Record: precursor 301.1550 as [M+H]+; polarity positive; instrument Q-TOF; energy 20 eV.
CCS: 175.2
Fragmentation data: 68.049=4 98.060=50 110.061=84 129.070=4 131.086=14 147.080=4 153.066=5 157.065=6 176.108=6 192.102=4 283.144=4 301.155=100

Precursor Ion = C17H21N2O3+
Formula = C17H20N2O3
Rdbe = 9
Smiles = Cc1noc(C)c1CNC(=O)C1(O)CCc2ccccc2C1
Name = N-[(3,5-dimethyl-1,2-oxazol-4-yl)methyl]-2-hydroxy-1,2,3,4-tetrahydronaphthalene-2-carboxamide
